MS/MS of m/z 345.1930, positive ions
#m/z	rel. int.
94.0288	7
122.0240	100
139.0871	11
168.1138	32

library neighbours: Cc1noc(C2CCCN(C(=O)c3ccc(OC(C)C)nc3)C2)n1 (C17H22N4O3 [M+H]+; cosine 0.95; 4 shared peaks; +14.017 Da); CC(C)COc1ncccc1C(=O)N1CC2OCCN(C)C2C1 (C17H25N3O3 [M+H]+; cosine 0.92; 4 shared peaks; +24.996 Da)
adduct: [M+H]+
candidate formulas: C18H24N4O3 (+2.6 ppm), C13H30FN2O5P (-5.6 ppm), C11H29N4O6P (+9.4 ppm); 42 CHNOPSFCl formulas within 10 ppm
formula: C18H24N4O3
fragments: 168.1138 C8H14N3O+, 139.0871 C7H11N2O+, 122.0240 C6H4NO2+
rdbe: 9
groups: amide, pyridine, piperidine
smiles: n1cc(C(=O)N2CCCC(c3nc(C)no3)C2)ccc1OCC(C)C
name: 5-[3-(3-methyl-1,2,4-oxadiazol-5-yl)piperidine-1-carbonyl]-2-(2-methylpropoxy)pyridine
instrument: Bruker timsTOF Pro 2
collision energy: 40 eV
ccs: 187.6
